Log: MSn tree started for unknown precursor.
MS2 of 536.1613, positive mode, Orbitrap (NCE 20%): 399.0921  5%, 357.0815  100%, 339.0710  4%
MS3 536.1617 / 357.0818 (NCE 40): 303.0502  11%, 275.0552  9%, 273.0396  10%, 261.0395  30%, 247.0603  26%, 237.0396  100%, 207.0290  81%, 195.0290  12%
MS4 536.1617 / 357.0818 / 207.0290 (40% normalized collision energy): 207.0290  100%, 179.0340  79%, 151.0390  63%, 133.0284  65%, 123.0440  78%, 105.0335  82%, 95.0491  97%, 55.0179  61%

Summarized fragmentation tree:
C21H30NO15+, minus C6H13NO5 gives C15H17O10+, minus C5H10O5 gives C10H7O5+
Adduct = [M+NH4]+
Formula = C21H26O15
Smiles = O=c1ccc2c(O)c(C3OC(CO)C(O)C(O)C3O)c(O)c(OC3OC(CO)C(O)C(O)C3O)c2o1
